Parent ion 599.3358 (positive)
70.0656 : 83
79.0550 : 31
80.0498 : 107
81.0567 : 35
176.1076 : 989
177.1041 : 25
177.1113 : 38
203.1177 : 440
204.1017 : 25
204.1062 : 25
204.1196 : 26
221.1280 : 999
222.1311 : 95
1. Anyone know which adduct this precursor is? [2M+H]+
2. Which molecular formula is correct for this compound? C17H21N3O2
3. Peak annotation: 221.1280 C12H17N2O2+; 203.1177 C12H15N2O+; 176.1076 C11H14NO+
4. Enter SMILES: COc1ccccc1N1CCCC(NCc2cc[nH]c2)C1=O
5. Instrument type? Bruker timsTOF Pro 2
6. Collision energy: 60 eV
7. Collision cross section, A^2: 238.3
